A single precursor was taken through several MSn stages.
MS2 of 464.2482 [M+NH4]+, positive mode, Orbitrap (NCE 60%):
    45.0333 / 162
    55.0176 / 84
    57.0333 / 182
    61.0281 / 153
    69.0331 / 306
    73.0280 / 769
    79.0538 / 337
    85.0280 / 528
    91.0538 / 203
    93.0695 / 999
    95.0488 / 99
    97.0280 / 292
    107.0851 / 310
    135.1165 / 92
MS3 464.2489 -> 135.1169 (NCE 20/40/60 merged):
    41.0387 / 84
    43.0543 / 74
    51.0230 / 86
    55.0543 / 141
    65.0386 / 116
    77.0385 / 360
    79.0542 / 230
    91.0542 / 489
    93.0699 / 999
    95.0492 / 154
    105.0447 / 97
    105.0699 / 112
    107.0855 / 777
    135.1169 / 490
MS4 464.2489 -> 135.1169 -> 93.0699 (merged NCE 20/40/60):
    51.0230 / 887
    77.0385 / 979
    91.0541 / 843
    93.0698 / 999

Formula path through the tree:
C21H38NO10+ -(C11H23NO10)-> C10H15+ -(C3H6)-> C7H9+
{"formula": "C21H34O10", "class": "Lipids and lipid-like molecules > Prenol lipids > Terpene glycosides", "smiles": "CC1(C)C2CC=C(COC3OC(COC4OCC(O)C(O)C4O)C(O)C(O)C3O)C1C2", "name": "[(1S,5R)-6,6-Dimethylbicyclo[3.1.1]hept-2-en-2-yl]methyl 6-O-alpha-L-arabinopyranosyl-beta-D-glucopyranoside", "reported_from": "Rhodiola sacra, Rhodiola chrysanthemifolia, Rhodiola sachalinensis, Rhodiola rosea"}
